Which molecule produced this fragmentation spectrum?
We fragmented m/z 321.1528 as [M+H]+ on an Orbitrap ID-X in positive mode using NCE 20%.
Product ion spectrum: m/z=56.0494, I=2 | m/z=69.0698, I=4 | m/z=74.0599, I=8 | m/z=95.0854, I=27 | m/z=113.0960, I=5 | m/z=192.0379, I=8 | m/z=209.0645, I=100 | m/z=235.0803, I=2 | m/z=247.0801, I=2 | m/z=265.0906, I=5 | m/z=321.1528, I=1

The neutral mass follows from [M+H]+ as 321.1528 - 1.0073 = 320.1455 Da.
Q: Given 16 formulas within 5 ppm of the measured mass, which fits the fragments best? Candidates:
C11H24N6OS2 +0.7 ppm, 100%
C11H16N10O2 -0.8 ppm, 100%
C13H19F3N4O2 -1.5 ppm, 100%
C16H18F2N4O +2.0 ppm, 100%
Equally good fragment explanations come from C13H19F3N4O2 and C11H16N10O2. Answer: C13H19F3N4O2, with -1.5 ppm error and RDBE 5.
Reading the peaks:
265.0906 C9H12F3N4O2+, loss of C4H8
209.0645 C6H8F3N4O+, loss of C7H12O
192.0379 C6H5F3N3O+, loss of C7H15NO
113.0960 C7H13O+, loss of C6H7F3N4O
95.0854 C7H11+, loss of C6H9F3N4O2
74.0599 C3H8NO+, loss of C10H12F3N3O
69.0698 C5H9+, loss of C8H11F3N4O2
Possible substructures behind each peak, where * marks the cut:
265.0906 *OCCC(*)NC(=O)Nc1ccn(CC(F)(F)F)n1
209.0645 *NC(=O)Nc1ccn(CC(F)(F)F)n1
192.0379 *C(=O)Nc1ccn(CC(F)(F)F)n1
113.0960 *C1CCOC(C)(C)C1
Output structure n1(CC(F)(F)F)ccc(NC(=O)NC2CCOC(C)(C)C2)n1, formula C13H19F3N4O2.
